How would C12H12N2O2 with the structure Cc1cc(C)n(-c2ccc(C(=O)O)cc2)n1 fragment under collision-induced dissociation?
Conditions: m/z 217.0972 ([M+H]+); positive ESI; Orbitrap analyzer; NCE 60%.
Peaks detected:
strong (>30%): 117.0569 130.0648
medium (5-30%): 42.0337 65.0382 95.0488 [C6H7O+] 103.0538 105.0695 131.0725
